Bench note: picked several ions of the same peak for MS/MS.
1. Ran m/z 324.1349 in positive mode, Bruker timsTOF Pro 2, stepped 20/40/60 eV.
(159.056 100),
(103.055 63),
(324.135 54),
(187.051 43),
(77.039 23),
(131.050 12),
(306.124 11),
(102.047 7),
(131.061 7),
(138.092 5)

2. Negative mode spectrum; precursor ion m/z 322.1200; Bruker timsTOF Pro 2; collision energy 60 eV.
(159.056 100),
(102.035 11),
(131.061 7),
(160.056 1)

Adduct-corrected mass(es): 323.1276 from 324.1349 as [M+H]+, 323.1273 from 322.1200 as [M-H]-.
Formula: C18H17N3O3
Fragments: from the [M-H]- precursor, 159.056 C9H7N2O-; 131.061 C8H7N2-; 102.035 C7H4N-
Smiles: CCOc1ccc(NC(=O)Cc2n[nH]c(=O)c3ccccc23)cc1
Name: N-(4-ethoxyphenyl)-2-(4-oxo-3,4-dihydrophthalazin-1-yl)acetamide
